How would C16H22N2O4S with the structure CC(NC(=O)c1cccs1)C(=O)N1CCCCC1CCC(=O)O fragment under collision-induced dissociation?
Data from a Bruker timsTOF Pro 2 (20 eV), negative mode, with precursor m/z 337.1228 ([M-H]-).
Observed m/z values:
156.103 → 0.33 "C8H14NO2-" | 180.012 → 0.35 "C8H6NO2S-" | 209.130 → 0.11 "C11H17N2O2-" | 253.120 → 0.05 "C12H17N2O4-" | 275.123 → 0.03 "C15H19N2OS-" | 293.134 → 0.17 "C15H21N2O2S-" | 337.123 → 1.00 "C16H21N2O4S-"
Ion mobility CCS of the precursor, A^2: 178.2
